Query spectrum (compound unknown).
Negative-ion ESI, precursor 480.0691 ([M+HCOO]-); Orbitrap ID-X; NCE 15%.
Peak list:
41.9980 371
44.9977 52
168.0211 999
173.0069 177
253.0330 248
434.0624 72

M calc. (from [M+HCOO]-): 480.0691 - 44.9982 = 435.0709 Da
Mass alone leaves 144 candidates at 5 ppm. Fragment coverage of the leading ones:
C14H13N9O6S -0.1 ppm, 100%
C21H19ClFNO4S +0.4 ppm, 100%
C22H17N3O3S2 -0.5 ppm, 100%
C25H13F4NS +1.0 ppm, 100%
No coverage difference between C21H19ClFNO4S and C14H13N9O6S was observed; formula = C21H19ClFNO4S (+0.4 ppm, RDBE 12).
Fragment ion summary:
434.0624 C21H18ClFNO4S-, loss of formic acid from the adduct (CH2O2)
41.9980 CNO-, loss of C21H20ClFO5S; cyanate
The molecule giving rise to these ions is Cc1cc(S(=O)(=O)C(CNC(=O)Cc2ccc(Cl)cc2)c2ccco2)ccc1F (C21H19ClFNO4S).
